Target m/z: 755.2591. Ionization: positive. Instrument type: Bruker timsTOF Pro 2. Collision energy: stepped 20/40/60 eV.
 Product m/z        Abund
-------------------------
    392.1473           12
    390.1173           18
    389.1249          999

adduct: [2M+Na]+
formula: C16H22N4O4S
precursor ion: C32H44N8NaO8S2+
